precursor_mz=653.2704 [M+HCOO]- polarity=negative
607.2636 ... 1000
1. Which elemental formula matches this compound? C33H40N2O9
2. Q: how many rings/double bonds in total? 15
3. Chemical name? reserpine
4. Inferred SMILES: COC(=O)C1C2CC3c4[nH]c5cc(OC)ccc5c4CCN3CC2CC(OC(=O)c2cc(OC)c(OC)c(OC)c2)C1OC
5. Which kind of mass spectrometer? Orbitrap ID-X
6. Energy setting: 15% (normalized)
